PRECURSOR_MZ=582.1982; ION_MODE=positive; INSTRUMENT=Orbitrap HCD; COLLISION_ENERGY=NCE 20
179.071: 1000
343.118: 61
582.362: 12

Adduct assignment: [M+H]+. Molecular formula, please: C30H31NO11. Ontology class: Depsides and depsidones. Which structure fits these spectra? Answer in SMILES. COc1cc(C)c(C(=O)Oc2cc(C)c(C(=O)Oc3cc(C)c(C(=O)NC(C)C(=O)O)c(O)c3)c(OC)c2)c(OC)c1. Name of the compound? Amidepsine E.
